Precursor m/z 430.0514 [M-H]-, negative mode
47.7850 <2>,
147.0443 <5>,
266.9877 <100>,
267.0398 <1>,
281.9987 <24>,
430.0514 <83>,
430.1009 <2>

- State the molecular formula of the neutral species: C21H18ClNO5S
- Which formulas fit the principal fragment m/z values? 281.9987 C12H9ClNO3S-, 266.9877 C12H8ClO3S-
- What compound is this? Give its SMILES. O=C(O)C(Cc1ccccc1)NS(=O)(=O)c1ccc(Oc2ccccc2Cl)cc1
- Instrument: Orbitrap ID-X
- Collision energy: NCE 20%
